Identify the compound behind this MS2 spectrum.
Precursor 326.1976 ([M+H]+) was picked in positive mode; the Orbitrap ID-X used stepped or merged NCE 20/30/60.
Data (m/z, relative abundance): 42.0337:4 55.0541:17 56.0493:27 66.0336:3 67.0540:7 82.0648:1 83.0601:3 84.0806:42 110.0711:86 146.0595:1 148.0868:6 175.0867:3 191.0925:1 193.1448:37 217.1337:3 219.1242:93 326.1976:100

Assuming [M+H]+, what neutral mass results? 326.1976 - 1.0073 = 325.1903 Da.
At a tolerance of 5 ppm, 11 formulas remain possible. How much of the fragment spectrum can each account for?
C18H23N5O +0.2 ppm, 100%
C15H24FN5O2 -3.3 ppm, 100%
C16H28N3O2P -4.9 ppm, 61%
Result: C18H23N5O (+0.2 ppm, RDBE 10). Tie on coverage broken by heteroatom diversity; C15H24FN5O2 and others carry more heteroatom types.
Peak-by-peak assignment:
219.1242 C11H15N4O+, loss of C7H9N
193.1448 C10H17N4+, loss of C8H7NO
110.0711 C5H8N3+, loss of C13H16N2O
84.0806 C5H10N+, loss of C13H14N4O; tetrahydropyridinium (piperidine type)
56.0493 C3H6N+, loss of C15H18N4O
Final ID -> Cc1ccccc1NC(=O)N1CCC(N(C)c2ccncn2)CC1 | C18H23N5O
